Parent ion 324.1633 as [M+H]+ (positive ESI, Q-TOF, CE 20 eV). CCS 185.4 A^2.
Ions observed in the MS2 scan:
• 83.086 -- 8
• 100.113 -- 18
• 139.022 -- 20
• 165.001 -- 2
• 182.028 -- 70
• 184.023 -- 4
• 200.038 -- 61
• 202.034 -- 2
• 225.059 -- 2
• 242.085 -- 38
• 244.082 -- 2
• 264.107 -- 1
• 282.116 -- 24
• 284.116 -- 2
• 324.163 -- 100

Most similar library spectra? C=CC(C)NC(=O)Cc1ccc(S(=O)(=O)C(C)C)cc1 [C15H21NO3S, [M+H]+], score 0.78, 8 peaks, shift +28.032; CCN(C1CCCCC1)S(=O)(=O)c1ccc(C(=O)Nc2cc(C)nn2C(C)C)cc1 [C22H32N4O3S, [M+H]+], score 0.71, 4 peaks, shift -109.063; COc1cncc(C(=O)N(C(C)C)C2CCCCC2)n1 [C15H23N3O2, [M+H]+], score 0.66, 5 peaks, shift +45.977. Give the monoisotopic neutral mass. 323.1555. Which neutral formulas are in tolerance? C17H25NO3S (+1.6 ppm), C12H26ClN5OS (+4.2 ppm), C18H18FN5 (+4.3 ppm), C9H22ClN9O2 (-7.7 ppm), C15H24F3NOS (+9.1 ppm); 28 CHNOPSFCl formulas within 10 ppm. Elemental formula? C17H25NO3S. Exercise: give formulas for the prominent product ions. 282.116 C14H20NO3S+; 242.085 C11H16NO3S+; 200.038 C8H10NO3S+; 182.028 C8H8NO2S+; 139.022 C7H7OS+; 100.113 C6H14N+; 83.086 C6H11+. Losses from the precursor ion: C3H6 (propene) to 282.116. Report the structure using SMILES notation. CC(C)S(=O)(=O)c1ccc(CC(=O)NCC2(C)CCC2)cc1.
